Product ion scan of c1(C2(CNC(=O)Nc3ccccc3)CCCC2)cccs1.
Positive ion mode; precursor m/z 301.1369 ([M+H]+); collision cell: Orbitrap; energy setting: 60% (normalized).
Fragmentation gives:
97.0101; 100 [C5H5S+] / 81.0694; 14 [C6H9+] / 94.0647; 9 [C6H8N+] / 123.0240; 5 / 69.0694; 3 [C5H9+] / 165.0728; 2 [C10H13S+] / 85.0102; 2 [C4H5S+] / 79.0538; 2 [C6H7+]
